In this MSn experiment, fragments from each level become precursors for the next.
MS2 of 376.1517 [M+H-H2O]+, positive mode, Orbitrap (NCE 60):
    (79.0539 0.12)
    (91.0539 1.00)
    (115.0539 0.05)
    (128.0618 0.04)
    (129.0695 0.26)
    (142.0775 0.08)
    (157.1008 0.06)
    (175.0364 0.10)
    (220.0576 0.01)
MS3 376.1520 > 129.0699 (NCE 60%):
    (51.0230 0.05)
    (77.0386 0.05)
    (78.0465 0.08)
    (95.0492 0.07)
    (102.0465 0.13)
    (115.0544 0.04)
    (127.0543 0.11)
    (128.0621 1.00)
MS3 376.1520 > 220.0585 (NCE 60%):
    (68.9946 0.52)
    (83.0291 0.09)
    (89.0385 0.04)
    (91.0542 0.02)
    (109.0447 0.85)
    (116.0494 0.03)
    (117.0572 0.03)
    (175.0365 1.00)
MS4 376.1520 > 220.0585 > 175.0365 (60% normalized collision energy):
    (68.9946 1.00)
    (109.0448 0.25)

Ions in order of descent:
C21H21F3NO2+ -(C11H12F3NO2)-> C10H9+
C21H21F3NO2+ -(C12H12)-> C9H9F3NO2+ -(CH3NO)-> C8H6F3O+
Q: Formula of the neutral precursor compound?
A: C21H22F3NO3
Q: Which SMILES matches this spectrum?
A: C1CC(O)(c2ccccc2)CCC1NC(=O)Cc1ccc(OC(F)(F)F)cc1
